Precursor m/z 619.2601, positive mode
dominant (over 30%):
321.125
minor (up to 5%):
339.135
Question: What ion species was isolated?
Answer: [2M+Na]+
Question: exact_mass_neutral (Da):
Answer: 298.1351
Question: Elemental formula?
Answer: C14H22N2O3S
Question: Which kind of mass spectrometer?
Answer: Bruker timsTOF Pro 2
Question: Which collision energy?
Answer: 20/40/60 eV combined
Question: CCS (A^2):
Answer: 252.5
